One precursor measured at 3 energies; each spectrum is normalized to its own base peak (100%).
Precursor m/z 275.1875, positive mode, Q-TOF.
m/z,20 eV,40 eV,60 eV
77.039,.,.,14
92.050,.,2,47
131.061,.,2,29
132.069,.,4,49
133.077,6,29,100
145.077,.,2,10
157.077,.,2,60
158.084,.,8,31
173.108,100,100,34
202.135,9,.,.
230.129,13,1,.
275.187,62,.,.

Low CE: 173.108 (C11H13N2+) most intense. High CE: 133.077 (C8H9N2+) most intense.
Which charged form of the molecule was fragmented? [M+H]+
Formula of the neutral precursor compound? C15H22N4O
Assigned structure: c12ccccc1nc(C(C)(C)NC(=O)CN(C)C)n2C
Putative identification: 2-(dimethylamino)-N-[2-(1-methyl-1H-1,3-benzodiazol-2-yl)propan-2-yl]acetamide
